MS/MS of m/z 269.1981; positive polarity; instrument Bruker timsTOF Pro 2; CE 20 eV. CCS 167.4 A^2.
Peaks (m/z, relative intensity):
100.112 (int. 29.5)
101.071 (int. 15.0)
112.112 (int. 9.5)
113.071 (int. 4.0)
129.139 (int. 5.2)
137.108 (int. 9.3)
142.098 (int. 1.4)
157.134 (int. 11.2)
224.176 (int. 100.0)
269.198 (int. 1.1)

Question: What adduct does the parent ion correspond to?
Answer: [M+H]+
Question: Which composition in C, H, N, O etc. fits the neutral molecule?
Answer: C13H24N4O2
Question: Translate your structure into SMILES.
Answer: CC(C)CC(C)(NCc1nnc(C(C)C)o1)C(N)=O
